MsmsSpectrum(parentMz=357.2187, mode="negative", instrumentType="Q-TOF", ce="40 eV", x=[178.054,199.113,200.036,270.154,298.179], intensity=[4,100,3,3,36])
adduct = [M-H]-
candidate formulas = C21H30N2O3 (+0.9 ppm), C16H33F3N2OS (-1.7 ppm), C15H31N6O2P (+3.8 ppm), C20H35ClO3 (-4.2 ppm), C19H29F3N2O (+7.8 ppm); 29 CHNOPSFCl formulas within 10 ppm
formula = C21H30N2O3
name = 2-{3-hydroxy-1-[1-(2-methylphenyl)cyclohexanecarbonyl]piperidin-3-yl}acetamide
smiles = Cc1ccccc1C1(C(=O)N2CCCC(O)(CC(N)=O)C2)CCCCC1
